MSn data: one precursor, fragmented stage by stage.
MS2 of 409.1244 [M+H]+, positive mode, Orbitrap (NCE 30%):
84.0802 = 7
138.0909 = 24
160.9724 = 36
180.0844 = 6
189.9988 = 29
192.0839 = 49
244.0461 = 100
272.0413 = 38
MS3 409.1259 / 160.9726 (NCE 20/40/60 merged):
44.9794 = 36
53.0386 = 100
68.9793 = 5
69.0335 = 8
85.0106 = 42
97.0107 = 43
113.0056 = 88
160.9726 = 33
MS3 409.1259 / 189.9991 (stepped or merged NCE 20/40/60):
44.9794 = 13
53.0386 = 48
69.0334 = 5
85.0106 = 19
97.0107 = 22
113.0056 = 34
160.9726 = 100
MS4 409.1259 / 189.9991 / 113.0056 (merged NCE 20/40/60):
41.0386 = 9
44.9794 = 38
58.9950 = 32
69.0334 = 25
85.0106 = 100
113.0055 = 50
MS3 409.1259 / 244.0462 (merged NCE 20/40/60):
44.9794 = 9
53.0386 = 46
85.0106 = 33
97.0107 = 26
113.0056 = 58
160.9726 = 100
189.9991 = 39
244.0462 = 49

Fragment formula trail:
C19H25N2O4S2+, minus C14H20N2O2 gives C5H5O2S2+
C19H25N2O4S2+, minus C13H17NO2 gives C6H8NO2S2+
C19H25N2O4S2+, minus C9H11NO2 gives C10H14NO2S2+
Formula	C19H24N2O4S2
Smiles	COc1ccc(NC(=O)C2CCCN(S(=O)(=O)c3ccc(C)s3)C2)cc1C
